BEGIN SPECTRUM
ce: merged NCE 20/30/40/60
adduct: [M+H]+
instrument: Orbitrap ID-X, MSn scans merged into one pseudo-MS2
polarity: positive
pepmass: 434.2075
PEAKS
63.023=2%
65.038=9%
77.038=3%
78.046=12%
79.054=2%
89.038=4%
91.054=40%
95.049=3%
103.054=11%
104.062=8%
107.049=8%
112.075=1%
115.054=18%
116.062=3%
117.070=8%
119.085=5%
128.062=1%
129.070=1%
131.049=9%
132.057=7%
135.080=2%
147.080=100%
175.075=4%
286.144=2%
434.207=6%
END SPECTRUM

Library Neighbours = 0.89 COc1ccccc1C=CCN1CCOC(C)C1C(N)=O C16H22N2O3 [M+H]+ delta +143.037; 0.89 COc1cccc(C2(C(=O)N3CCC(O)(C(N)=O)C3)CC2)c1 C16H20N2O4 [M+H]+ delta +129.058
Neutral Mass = 433.2002
Candidate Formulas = C25H27N3O4 (+0.2 ppm), C19H32ClF4NO3 (-1.1 ppm), C18H33ClN5O3P (-1.7 ppm); 65 CHNOPSFCl formulas within 5 ppm
Formula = C25H27N3O4
Smiles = COc1ccc(C2(C(=O)N3CCCC(c4noc(-c5cccc(OC)c5)n4)C3)CC2)cc1
Name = 3-[5-(3-METHOXYPHENYL)-1,2,4-OXADIAZOL-3-YL]-1-[1-(4-METHOXYPHENYL)CYCLOPROPANECARBONYL]PIPERIDINE
